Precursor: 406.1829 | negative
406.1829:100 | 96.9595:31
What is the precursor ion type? [M+Cl]-. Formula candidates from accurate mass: C17H27F2N5O2 (+0.6 ppm), C11H29N7O7 (+1.8 ppm), C15H32F2N3O3P (-3.9 ppm); 20 CHNOPSFCl formulas within 5 ppm. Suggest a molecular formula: C17H27F2N5O2. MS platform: Orbitrap ID-X. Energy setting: 15% (normalized).
